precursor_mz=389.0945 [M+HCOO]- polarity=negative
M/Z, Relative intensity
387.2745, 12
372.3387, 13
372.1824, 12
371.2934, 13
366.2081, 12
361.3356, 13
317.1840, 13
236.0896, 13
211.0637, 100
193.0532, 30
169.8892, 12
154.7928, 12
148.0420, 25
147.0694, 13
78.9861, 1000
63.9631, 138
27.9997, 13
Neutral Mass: 344.0961
Formula: C15H21ClN2O3S
Smiles: O=C(NCCCc1ccc(Cl)cc1)N1CCC(S(C)(=O)=O)C1
Instrument: Bruker timsTOF Pro 2
Collision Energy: 40 eV
Ccs: 191.8
